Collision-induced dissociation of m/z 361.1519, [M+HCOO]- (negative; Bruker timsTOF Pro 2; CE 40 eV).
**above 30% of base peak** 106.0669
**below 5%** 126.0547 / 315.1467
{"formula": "C16H20N4O3", "smiles": "Cc1noc(C2OCCC2CNC(=O)Cc2ccncc2C)n1", "name": "N-{[(2S,3S)-2-(3-methyl-1,2,4-oxadiazol-5-yl)oxolan-3-yl]methyl}-2-(3-methylpyridin-4-yl)acetamide"}
